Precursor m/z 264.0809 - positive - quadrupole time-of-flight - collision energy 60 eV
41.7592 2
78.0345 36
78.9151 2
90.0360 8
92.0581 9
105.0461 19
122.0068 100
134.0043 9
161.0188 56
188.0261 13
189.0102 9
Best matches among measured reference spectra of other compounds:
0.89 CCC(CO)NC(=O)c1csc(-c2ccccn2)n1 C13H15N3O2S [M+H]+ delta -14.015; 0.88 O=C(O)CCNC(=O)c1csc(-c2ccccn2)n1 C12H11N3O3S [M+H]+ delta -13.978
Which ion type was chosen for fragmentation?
[M+H]+
Formula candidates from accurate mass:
C7H8F3N7O (-2.4 ppm), C12H13N3O2S (+2.9 ppm), C10H15FNO4P (+5.1 ppm), C6H15F2N3O4S (-5.7 ppm), C7H13F4N3OS (+7.9 ppm); 31 CHNOPSFCl formulas within 10 ppm
Which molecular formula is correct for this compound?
C12H13N3O2S
Structure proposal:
CC(CO)NC(=O)c1csc(-c2ccccn2)n1
Q: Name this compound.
N-[(2S)-1-hydroxypropan-2-yl]-2-(pyridin-2-yl)-1,3-thiazole-4-carboxamide
